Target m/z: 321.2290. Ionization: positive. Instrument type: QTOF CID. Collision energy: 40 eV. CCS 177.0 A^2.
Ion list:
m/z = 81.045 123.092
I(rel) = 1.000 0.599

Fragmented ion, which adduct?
[M+H]+
Which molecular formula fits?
C17H28N4O2
Notes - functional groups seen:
amide, tertiary amine, pyrazole
Inferred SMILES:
CC(C)n1cc(CN2CCCN(C(=O)C3CCOC3)CC2)cn1
